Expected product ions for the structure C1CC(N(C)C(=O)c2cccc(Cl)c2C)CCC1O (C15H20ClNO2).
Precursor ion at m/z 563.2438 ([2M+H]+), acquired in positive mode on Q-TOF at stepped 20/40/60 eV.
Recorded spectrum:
**low [below 5%]** 81.0708
**mid [5-30%]** 147.0440; 153.0104
**high [above 30% of base peak]** 184.0526; 282.1262
Ion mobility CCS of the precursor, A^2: 233.3
